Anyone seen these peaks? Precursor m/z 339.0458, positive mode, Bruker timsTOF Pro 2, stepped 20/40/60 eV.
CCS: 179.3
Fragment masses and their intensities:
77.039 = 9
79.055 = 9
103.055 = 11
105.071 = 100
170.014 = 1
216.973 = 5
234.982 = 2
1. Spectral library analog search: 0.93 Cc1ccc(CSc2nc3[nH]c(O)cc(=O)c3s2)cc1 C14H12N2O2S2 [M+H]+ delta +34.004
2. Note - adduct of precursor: [M+H]+
3. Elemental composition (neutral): C16H15ClO4S
4. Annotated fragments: 105.071 C8H9+, 103.055 C8H7+, 79.055 C6H7+
5. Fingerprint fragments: 77.039 = phenyl
6. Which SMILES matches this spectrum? O=S(=O)(CCc1ccccc1)c1cc2c(cc1Cl)OCCO2
